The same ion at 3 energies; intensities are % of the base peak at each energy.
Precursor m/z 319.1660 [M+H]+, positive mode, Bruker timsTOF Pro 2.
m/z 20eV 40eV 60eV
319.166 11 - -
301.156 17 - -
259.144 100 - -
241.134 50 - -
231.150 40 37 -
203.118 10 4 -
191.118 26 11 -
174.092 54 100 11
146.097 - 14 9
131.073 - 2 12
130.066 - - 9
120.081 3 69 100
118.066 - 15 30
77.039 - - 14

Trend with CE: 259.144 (C15H19N2O2+) dominant early, 120.081 (C8H10N+) dominant late.
Q: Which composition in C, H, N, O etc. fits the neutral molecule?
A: C17H22N2O4
Q: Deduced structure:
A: CC(=O)OC(C)(C)C(=O)NC1CC(C)N(c2ccccc2)C1=O
